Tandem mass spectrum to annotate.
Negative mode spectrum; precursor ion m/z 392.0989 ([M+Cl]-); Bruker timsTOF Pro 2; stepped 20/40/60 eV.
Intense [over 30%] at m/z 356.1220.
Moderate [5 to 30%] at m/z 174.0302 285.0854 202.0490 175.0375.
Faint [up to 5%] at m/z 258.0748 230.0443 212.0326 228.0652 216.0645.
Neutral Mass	357.1300
Precursor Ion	C16H18ClF3N3O3-
Fragments	356.1220 C16H17F3N3O3-, 258.0748 C12H11F3NO2-, 230.0443 C10H7F3NO2-, 202.0490 C9H7F3NO-, 175.0375 C8H6F3O-
Neutral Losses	ClH (hydrogen chloride) to 356.1220
Formula	C16H18F3N3O3
Rdbe	8
Groups	phenol; tertiary amine; benzene ring; morpholine; trifluoromethyl
Smiles	CCc1nnc(C2CN(Cc3cc(O)cc(C(F)(F)F)c3)CCO2)o1
